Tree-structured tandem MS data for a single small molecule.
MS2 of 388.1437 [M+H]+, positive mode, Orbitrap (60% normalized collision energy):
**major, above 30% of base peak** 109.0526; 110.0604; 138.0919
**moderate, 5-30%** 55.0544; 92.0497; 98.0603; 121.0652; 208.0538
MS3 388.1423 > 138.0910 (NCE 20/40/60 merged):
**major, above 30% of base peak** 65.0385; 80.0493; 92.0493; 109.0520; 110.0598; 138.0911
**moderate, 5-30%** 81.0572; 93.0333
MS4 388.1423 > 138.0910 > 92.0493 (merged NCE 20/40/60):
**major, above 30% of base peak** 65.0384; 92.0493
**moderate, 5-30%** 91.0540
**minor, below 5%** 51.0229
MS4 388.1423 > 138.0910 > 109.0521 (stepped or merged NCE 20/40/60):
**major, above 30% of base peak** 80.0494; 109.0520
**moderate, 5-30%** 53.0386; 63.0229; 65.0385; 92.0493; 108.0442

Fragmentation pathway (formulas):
C20H23ClN3O3+ -(C12H11ClN2O2)-> C8H12NO+ -(C2H6O)-> C6H6N+
C20H23ClN3O3+ -(C12H11ClN2O2)-> C8H12NO+ -(C2H5)-> C6H7NO+
- Formula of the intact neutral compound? C20H22ClN3O3
- 2D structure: CCOc1ccccc1NC(=O)NCC1CC(=O)N(c2ccc(Cl)cc2)C1
